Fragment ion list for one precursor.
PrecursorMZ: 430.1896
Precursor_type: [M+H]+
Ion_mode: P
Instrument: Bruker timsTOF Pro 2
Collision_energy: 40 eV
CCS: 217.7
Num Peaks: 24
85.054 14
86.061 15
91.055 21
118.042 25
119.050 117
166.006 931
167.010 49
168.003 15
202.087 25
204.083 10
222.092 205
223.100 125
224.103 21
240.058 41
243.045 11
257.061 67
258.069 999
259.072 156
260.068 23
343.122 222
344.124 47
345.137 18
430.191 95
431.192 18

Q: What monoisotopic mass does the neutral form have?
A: 429.1819
Q: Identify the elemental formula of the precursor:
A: C23H29ClN3O3+
Q: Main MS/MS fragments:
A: 343.122 C19H20ClN2O2+, 258.069 C15H13ClNO+, 166.006 C8H5ClNO+
Q: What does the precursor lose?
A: C4H9NO (morpholine) to 343.122
Q: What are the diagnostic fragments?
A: 91.055 = benzyl/tropylium
Q: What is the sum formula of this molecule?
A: C23H28ClN3O3
Q: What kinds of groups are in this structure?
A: amide, tertiary amine, benzene ring, morpholine, aryl chloride
Q: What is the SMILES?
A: O=C(Nc1ccc(Cl)c(CN2CCOCC2)c1)c1cccc(CN2CCOCC2)c1
